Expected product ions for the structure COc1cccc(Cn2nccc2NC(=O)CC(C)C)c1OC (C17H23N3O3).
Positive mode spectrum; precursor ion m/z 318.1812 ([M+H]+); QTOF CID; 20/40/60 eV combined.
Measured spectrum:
s [30-100%] | 151.0759 [C9H11O2+]	136.0524 [C6H6N3O+]	135.0444 [C8H7O2+]
m [5-30%] | 234.1244 [C12H16N3O2+]	91.0547 [C7H7+]
w [0-5%] | 318.1820 [C17H24N3O3+]	121.0650 [C8H9O+]	77.0391 [C6H5+]
Ion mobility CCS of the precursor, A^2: 178.0
